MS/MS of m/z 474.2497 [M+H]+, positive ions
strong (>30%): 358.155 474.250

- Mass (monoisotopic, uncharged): 473.2427
- Formula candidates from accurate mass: C27H31N5O3 (-0.6 ppm), C19H35N7O5S (+0.8 ppm), C26H36ClN3O3 (-4.4 ppm); 65 CHNOPSFCl formulas within 5 ppm
- Predicted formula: C27H31N5O3
- Precursor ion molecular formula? C27H32N5O3+
- Output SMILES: COc1cc(C(=O)N2CCC(O)C(N)C2)cc2nc(-c3cc4ccccc4n3CC3CC3)n(C)c12
- Instrument: Orbitrap ID-X
- CE: 20% (normalized)
